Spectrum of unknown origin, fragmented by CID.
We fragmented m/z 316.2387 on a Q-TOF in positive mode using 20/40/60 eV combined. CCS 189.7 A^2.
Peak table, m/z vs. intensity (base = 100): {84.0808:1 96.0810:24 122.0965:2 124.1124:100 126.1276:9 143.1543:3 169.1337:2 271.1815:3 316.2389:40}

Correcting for [M+H]+, the parent compound comes out at 316.2387 - 1.0073 = 315.2314 Da.
We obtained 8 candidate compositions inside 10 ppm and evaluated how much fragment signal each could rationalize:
C19H29N3O +1.1 ppm, 100%
C16H30FN3O2 -2.5 ppm, 100%
C17H34NO2P -4.1 ppm, 96%
C12H26FN9 +6.0 ppm, 97%
C16H33N3OS -9.5 ppm, 98%
Rather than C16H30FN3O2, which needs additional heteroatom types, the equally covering C19H29N3O is selected (+1.1 ppm, RDBE 7).
What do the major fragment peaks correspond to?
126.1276 C8H16N+, loss of C11H14N2O
124.1124 C8H14N+, loss of C11H16N2O
96.0810 C6H10N+, loss of C13H20N2O
Hit: N-{4-[2-(dimethylamino)ethyl]phenyl}-octahydroindolizine-5-carboxamide, C19H29N3O, CN(C)CCc1ccc(NC(=O)C2CCCC3CCCN32)cc1
